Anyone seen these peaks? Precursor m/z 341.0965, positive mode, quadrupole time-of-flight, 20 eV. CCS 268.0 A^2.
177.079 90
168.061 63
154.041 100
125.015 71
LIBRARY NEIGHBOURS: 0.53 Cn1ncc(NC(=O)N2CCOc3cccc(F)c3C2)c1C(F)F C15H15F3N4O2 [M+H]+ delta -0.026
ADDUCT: [M+H]+
NEUTRAL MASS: 340.0902
FORMULA: C15H15ClF2N4O
FRAGMENTS: 154.041 C8H9ClN+; 125.015 C7H6Cl+
DIAGNOSTIC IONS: 125.015 = chlorobenzyl
GROUPS: urea; benzene ring; pyrazole; aryl chloride
SMILES: Cn1ncc(NC(=O)N2CC(c3ccc(Cl)cc3)C2)c1C(F)F
NAME: 3-(4-chlorophenyl)-N-[5-(difluoromethyl)-1-methyl-1H-pyrazol-4-yl]azetidine-1-carboxamide
